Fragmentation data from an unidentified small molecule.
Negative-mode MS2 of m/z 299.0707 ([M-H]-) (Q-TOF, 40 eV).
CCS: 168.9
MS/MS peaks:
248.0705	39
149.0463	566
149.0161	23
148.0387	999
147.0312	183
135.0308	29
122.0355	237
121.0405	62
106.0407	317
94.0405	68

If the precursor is [M-H]-, then M = 299.0707 + 1.0073 = 300.0780 Da.
Of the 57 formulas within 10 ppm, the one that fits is C15H13ClN4O (+0.6 ppm, RDBE 11).
Product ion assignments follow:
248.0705 C14H8N4O-, loss of CH4Cl
149.0463 C6H5N4O-, loss of C9H7Cl
148.0387 C6H4N4O-, loss of C9H8Cl
147.0312 C6H3N4O-, loss of C9H9Cl
122.0355 C5H4N3O-, loss of C10H8ClN
106.0407 C5H4N3-, loss of C10H8ClNO
94.0405 C4H4N3-, loss of C11H8ClNO
Fragment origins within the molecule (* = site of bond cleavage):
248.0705 *c1cccc2c1CCC2Nc1ncnc2onc(*)c12
149.0463 *Nc1ncnc2onc(C)c12
148.0387 *Nc1ncnc2onc(C)c12
147.0312 *Nc1ncnc2onc(C)c12
Verdict: c1(Cl)cccc2c1CCC2Nc1ncnc2onc(C)c12 (formula C15H13ClN4O).
